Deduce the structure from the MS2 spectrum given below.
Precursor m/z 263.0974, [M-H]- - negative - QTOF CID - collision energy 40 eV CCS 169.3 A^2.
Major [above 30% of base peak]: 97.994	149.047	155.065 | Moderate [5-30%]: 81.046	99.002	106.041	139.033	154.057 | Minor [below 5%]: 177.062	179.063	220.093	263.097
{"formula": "C12H16N4OS", "groups": "amide, pyrazole, thiazole", "smiles": "Cn1cc(C(=O)Nc2nc(C(C)(C)C)cs2)cn1", "name": "N-(4-tert-butyl-1,3-thiazol-2-yl)-1-methyl-1H-pyrazole-4-carboxamide"}
